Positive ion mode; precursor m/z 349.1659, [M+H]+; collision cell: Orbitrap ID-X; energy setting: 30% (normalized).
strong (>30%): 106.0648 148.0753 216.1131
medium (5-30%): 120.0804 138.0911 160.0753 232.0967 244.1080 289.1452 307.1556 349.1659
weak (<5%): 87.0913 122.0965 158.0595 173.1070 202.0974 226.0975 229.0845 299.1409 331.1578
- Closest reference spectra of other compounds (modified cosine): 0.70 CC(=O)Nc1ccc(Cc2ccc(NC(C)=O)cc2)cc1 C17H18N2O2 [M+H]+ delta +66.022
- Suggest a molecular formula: C20H20N4O2
- Annotated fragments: 216.1131 C12H14N3O+; 148.0753 C9H10NO+; 106.0648 C7H8N+
- Single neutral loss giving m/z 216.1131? C8H7NO
- Class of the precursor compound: Phenylpyrrolidines
- Putative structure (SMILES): CN(C)c1cccc(-c2nc(C3CC(=O)N(c4ccccc4)C3)no2)c1
- Name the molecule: 4-{5-[3-(dimethylamino)phenyl]-1,2,4-oxadiazol-3-yl}-1-phenylpyrrolidin-2-one
